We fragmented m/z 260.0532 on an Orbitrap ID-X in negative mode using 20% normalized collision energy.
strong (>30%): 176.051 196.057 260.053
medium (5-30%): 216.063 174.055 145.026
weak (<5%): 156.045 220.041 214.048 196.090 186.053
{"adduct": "[M-H]-", "formula": "C11H10F3NO3", "fragments": "216.063 C10H9F3NO-, 196.057 C10H8F2NO-, 176.051 C10H7FNO-", "smiles": "CN(CC(=O)O)C(=O)c1cccc(C(F)(F)F)c1"}
